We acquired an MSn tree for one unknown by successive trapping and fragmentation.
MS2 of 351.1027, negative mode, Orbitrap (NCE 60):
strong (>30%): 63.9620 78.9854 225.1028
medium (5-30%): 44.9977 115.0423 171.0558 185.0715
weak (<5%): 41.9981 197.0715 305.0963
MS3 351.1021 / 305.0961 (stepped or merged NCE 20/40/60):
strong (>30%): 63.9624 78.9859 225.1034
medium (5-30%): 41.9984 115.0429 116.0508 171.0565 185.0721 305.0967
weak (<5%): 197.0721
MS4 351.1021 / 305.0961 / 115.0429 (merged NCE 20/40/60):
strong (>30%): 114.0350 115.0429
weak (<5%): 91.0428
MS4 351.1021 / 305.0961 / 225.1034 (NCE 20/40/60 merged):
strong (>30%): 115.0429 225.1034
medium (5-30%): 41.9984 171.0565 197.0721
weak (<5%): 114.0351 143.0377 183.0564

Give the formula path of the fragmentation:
C16H19N2O5S-, minus CH2O2 gives C15H17N2O3S-, minus C7H12NO3S gives C8H5N-
C16H19N2O5S-, minus CH2O2 gives C15H17N2O3S-, minus CH4O2S gives C14H13N2O-
1. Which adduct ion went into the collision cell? [M+HCOO]-
2. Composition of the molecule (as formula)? C15H18N2O3S
3. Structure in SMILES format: CS(=O)(=O)C1CCCN(C(=O)c2ccc3cc[nH]c3c2)C1
